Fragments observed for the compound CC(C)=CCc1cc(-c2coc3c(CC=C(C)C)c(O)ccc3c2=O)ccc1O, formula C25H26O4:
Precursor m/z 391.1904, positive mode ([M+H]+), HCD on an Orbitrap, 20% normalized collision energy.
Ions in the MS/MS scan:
[391.191, 100][C25H27O4+] [335.128, 28][C21H19O4+] [323.128, 8][C20H19O4+] [149.023, 3]
